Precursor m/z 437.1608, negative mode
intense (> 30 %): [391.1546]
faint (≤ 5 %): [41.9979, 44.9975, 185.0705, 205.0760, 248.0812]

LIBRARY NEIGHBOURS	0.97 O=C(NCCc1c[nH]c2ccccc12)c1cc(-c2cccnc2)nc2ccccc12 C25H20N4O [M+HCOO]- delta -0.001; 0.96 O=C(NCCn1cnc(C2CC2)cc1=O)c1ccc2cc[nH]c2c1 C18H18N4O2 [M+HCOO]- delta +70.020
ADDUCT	[M+HCOO]-
FORMULA	C25H20N4O
FRAGMENTS	391.1546 C25H19N4O-, 248.0812 C15H10N3O-, 185.0705 C11H9N2O-, 41.9979 CNO-
NEUTRAL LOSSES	CH2O2 (formic acid from the adduct) to 391.1546
DIAGNOSTIC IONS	41.9979 = cyanate
RDBE	18
CLASS	Quinolines and derivatives / Quinoline carboxamides
GROUPS	amide; benzene ring; pyridine; indole
SMILES	O=C(NCCc1c[nH]c2ccccc12)c1cc(-c2ccncc2)nc2ccccc12
INSTRUMENT	Orbitrap ID-X
COLLISION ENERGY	20% (normalized)
